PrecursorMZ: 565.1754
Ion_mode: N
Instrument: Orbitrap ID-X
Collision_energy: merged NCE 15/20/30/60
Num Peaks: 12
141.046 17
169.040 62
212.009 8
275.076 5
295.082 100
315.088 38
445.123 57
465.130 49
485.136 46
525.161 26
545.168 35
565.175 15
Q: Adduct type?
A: [M-H]-
Q: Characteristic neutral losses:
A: FH (hydrogen fluoride) to 545.168
Q: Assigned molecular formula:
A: C27H25F3N8OS
Q: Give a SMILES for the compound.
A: N#Cc1cc2cc(CN3CCC(Nc4ncnc5sc(CC(F)(F)F)cc45)CC3)c(O)cc2n1Cc1cn[nH]c1
